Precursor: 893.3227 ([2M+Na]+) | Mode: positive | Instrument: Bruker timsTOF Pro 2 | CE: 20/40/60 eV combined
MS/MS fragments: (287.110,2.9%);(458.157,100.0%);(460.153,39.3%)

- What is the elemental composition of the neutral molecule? C20H26ClN5O4
